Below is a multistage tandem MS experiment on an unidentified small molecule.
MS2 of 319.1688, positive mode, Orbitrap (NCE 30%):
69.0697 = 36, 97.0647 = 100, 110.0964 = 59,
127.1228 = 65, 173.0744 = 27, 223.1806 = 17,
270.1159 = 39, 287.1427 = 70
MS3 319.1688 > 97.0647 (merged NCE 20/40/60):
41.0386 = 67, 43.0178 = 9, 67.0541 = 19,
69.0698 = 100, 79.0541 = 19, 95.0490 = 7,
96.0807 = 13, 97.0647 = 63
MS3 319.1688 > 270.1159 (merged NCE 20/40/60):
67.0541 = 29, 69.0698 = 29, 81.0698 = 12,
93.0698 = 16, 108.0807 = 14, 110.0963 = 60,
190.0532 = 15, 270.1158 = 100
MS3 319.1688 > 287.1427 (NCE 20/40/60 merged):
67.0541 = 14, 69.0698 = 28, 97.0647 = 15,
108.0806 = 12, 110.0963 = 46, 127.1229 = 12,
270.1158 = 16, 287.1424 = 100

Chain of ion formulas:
C14H27N2O4S+ -(C8H18N2O3S)-> C6H9O+
C14H27N2O4S+ -(CH7NO)-> C13H20NO3S+
C14H27N2O4S+ -(CH4O)-> C13H23N2O3S+
Question: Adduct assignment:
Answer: [M+H]+
Question: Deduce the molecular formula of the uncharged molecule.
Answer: C14H26N2O4S
Question: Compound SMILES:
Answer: COC1(CS(=O)(=O)N2CC3CCCC3(N)C2)CCOCC1
